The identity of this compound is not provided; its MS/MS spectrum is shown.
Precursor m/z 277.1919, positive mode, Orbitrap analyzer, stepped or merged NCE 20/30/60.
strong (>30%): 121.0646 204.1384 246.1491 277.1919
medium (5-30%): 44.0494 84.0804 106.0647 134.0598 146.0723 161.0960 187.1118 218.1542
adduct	[M+H]+
formula	C16H24N2O2
smiles	COc1ccc(C2C(CNC(C)=O)CCCN2C)cc1
